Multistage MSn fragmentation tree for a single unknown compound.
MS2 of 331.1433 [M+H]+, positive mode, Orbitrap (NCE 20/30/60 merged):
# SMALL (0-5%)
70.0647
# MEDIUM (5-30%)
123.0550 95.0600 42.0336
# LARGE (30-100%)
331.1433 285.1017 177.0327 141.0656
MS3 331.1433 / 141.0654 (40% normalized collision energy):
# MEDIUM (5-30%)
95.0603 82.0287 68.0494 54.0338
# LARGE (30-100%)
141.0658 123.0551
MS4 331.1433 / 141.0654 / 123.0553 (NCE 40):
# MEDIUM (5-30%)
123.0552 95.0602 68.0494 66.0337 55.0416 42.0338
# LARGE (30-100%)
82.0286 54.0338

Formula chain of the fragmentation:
C13H23N4O4S+, minus C7H14N2O2S gives C6H9N2O2+, minus H2O gives C6H7N2O+
1. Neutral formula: C13H22N4O4S
2. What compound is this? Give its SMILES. CCOC(=O)N1CCCN(S(=O)(=O)c2cn(C)c(C)n2)CC1
